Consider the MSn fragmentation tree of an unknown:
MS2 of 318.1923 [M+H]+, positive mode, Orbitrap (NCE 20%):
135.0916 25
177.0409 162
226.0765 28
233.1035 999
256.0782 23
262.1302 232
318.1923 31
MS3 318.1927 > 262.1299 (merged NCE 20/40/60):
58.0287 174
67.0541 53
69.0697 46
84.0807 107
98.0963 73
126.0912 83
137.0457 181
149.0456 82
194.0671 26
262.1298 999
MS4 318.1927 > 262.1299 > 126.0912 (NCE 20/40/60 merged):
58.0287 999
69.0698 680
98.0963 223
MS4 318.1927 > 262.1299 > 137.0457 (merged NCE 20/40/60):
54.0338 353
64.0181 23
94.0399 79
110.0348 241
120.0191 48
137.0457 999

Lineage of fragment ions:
C16H24N5O2+ -(C4H8)-> C12H16N5O2+ -(C5H4N4O)-> C7H12NO+
C16H24N5O2+ -(C4H8)-> C12H16N5O2+ -(C7H11NO)-> C5H5N4O+
{"formula": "C16H23N5O2", "smiles": "CC(C)(C)n1ncc2c(=O)n(CC(=O)NC3CCCC3)cnc21"}
